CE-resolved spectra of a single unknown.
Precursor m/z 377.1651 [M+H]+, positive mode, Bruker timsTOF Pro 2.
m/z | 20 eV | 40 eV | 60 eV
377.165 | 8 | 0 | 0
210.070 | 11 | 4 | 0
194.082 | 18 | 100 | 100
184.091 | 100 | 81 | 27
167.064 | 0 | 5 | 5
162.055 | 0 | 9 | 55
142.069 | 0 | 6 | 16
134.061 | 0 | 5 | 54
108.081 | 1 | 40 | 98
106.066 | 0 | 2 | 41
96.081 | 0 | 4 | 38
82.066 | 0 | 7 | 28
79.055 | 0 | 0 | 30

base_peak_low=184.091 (C8H14N3S+); base_peak_high=194.082 (C10H12NO3+)
1. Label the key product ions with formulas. 210.070 C9H12N3OS+, 194.082 C10H12NO3+, 184.091 C8H14N3S+, 162.055 C9H8NO2+, 134.061 C8H8NO+, 108.081 C7H10N+, 106.066 C7H8N+, 96.081 C6H10N+
2. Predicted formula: C18H24N4O3S
3. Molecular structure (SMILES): CCc1[nH]c(C(=O)Nc2ncc(C3CCNCC3)s2)c(C)c1C(=O)OC
4. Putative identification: methyl 2-ethyl-4-methyl-5-{[5-(piperidin-4-yl)-1,3-thiazol-2-yl]carbamoyl}-1H-pyrrole-3-carboxylate
